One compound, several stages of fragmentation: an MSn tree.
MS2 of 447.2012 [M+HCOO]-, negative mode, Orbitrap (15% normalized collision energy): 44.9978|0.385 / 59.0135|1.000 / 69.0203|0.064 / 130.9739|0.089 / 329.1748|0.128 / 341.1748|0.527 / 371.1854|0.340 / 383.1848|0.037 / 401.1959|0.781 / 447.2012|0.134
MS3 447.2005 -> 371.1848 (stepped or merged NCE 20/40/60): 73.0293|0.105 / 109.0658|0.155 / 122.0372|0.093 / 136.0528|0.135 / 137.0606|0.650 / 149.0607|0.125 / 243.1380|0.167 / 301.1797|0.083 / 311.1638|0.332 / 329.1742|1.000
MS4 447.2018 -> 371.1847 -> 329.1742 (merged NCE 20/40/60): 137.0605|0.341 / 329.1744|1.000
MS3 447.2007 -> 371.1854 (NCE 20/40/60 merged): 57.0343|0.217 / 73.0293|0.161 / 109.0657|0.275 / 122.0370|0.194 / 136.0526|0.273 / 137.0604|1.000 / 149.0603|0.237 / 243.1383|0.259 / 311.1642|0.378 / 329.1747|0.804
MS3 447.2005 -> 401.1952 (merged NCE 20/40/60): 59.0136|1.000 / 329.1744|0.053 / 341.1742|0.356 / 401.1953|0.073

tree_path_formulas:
C24H31O8- -(C2H4O3)-> C22H27O5- -(C2H2O)-> C20H25O4-
C24H31O8- -(CH2O2)-> C23H29O6-
Which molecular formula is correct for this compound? C23H30O6
What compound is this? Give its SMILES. CC(=O)OCC(=O)C1(O)CCC2C3CCC4=CC(=O)CCC4(C)C3C(=O)CC21C
Can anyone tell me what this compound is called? Cortisone acetate
